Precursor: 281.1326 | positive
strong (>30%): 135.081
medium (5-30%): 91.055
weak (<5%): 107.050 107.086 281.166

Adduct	[M+H]+
Candidate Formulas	C14H20N2O2S (+2.8 ppm), C11H19ClF2N4 (-4.7 ppm), C11H18F2N2O4 (+6.6 ppm), C16H21ClO2 (+8.3 ppm); 23 CHNOPSFCl formulas within 10 ppm
Formula	C14H20N2O2S
Diagnostic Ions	91.055 = benzyl/tropylium
Groups	amide, secondary amine, thioether, benzene ring
Smiles	CCOc1ccccc1CN(C)C(=O)C1CSCN1
Instrument	Bruker timsTOF Pro 2
Collision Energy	20 eV
Ccs	163.6
